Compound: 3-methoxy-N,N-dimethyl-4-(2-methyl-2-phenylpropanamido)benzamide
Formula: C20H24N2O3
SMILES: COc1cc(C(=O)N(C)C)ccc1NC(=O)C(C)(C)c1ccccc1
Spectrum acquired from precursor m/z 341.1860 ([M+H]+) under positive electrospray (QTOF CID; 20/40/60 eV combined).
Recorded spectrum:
72.0451 29
77.0392 2
79.0549 2
91.0548 64
119.0859 69
122.0604 4
150.0554 31
195.1133 55
296.1289 21
341.1871 100
